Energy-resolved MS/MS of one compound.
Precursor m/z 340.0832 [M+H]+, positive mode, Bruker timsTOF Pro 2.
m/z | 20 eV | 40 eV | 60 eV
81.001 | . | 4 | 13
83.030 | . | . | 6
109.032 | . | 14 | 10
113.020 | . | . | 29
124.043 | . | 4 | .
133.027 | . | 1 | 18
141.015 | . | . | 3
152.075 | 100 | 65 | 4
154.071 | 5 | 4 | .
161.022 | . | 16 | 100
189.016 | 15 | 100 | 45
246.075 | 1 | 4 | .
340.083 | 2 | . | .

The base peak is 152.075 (C5H14NO2S+) when the collision energy is low and 161.022 (C7H4F3O+) when it is high.
What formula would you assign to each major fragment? 161.022 C7H4F3O+, 152.075 C5H14NO2S+, 133.027 C6H4F3+, 113.020 C6H3F2+, 109.032 C3H9O2S+, 81.001 CH5O2S+. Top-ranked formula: C13H16F3NO4S. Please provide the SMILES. FC(F)(F)c1ccc(C(=O)N(C)CCS(=O)(=O)CC)c(O)c1.
